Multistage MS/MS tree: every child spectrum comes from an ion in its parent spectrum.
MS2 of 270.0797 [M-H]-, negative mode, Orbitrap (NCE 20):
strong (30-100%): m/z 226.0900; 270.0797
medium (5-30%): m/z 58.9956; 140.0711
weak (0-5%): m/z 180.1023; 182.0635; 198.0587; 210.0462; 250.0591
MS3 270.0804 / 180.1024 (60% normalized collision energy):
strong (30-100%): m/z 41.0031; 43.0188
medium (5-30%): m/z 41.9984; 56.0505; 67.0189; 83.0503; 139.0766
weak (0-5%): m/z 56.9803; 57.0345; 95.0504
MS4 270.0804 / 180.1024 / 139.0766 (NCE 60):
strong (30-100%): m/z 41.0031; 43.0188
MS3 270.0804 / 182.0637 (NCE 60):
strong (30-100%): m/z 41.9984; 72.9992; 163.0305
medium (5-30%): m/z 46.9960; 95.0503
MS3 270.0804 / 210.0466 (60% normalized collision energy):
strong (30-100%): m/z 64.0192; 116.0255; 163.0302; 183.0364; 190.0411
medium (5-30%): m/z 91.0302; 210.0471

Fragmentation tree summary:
C12H16NO4S-, minus C2H2O2S gives C10H14NO2-, minus C2H3N gives C8H11O2-
C12H16NO4S-, minus C3H4O3 gives C9H12NOS-
Question: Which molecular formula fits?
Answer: C12H17NO4S
Question: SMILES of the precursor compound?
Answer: C12CCC(CC1C(=O)NC1CSC(C(=O)O)C1)O2
